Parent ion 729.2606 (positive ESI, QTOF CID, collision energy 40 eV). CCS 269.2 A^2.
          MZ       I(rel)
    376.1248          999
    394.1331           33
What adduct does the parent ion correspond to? [2M+Na]+. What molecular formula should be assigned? C17H18F3N3O2.
